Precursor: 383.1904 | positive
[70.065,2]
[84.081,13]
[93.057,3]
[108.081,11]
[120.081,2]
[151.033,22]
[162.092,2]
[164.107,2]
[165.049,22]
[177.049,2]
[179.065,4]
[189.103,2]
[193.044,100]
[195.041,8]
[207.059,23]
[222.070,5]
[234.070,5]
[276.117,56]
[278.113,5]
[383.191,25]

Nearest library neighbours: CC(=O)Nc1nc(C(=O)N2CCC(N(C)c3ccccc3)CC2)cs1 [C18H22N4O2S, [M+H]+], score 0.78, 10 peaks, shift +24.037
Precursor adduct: [M+H]+
Possible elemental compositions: C21H26N4OS (+1.0 ppm), C19H28FN2O3P (+2.5 ppm), C17H26N4O6 (-5.5 ppm), C17H32ClFN2O2S (-6.8 ppm), C18H30N4OS2 (-7.8 ppm); 72 CHNOPSFCl formulas within 10 ppm
Provide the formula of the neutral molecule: C21H26N4OS
Identify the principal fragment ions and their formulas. 276.117 C14H18N3OS+; 207.059 C10H11N2OS+; 193.044 C9H9N2OS+
Rings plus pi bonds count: 11
Report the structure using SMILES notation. Cc1cn2c(CCC(=O)N3CCC(N(C)c4ccccc4)CC3)csc2n1
Instrument: Bruker timsTOF Pro 2
CE: 40 eV
Collision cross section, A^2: 182.6
